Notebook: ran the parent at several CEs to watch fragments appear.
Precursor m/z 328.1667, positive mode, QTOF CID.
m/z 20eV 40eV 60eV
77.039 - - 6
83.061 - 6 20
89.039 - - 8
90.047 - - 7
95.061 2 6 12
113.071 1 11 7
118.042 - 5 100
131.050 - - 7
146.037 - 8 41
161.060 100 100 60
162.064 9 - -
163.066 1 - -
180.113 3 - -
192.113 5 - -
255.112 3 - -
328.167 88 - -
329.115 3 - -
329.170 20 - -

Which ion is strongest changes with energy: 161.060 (C10H9O2+) at the low end, 118.042 (C6H4N3+) at the high end.
Q: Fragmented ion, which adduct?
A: [M+H]+
Q: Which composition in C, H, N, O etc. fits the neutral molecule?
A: C18H21N3O3
Q: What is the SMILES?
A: n1ccc(C2OCCC2NCc2cc3cc(OC)ccc3o2)n1C
Q: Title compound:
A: (2S,3S)-N-[(5-methoxy-1-benzofuran-2-yl)methyl]-2-(1-methyl-1H-pyrazol-5-yl)oxolan-3-amine
